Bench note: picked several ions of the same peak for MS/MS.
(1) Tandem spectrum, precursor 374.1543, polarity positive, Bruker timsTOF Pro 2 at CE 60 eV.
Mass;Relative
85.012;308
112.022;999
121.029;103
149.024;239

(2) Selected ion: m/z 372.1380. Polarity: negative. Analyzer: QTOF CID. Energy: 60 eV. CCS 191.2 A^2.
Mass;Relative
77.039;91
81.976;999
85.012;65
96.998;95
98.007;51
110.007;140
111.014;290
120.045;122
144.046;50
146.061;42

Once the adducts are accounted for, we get 373.1470 from 374.1543 as [M+H]+; 373.1453 from 372.1380 as [M-H]-.
Which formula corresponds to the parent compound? C19H23N3O3S. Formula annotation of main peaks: from the [M+H]+ precursor, 149.024 C8H5O3+, 121.029 C7H5O2+, 112.022 C5H6NS+. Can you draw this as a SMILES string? Cc1ncsc1CN(C)CC1CCN(C(=O)c2cccc(C(=O)O)c2)C1.
